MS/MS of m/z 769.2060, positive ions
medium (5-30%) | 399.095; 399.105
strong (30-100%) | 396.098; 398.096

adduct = [2M+Na]+
formula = C20H20ClNO4
instrument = Bruker timsTOF Pro 2
collision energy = 20 eV
ccs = 260.4
